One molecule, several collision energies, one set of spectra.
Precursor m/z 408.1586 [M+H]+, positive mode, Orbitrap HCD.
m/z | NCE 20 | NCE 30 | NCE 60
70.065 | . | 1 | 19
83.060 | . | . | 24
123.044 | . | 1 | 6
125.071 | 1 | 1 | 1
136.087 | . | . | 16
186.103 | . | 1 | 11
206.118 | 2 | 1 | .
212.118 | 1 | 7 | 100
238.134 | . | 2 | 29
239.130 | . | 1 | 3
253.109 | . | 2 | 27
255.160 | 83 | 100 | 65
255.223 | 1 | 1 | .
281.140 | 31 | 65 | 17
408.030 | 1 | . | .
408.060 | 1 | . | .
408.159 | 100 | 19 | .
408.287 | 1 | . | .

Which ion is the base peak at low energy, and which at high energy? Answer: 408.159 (C22H23ClN5O+) and 212.118 (C13H14N3+), respectively.
Formula: C22H22ClN5O
Smiles: Cc1ccccc1-c1ccc(N2CCN(C(=O)Nc3ccccc3Cl)CC2)nn1
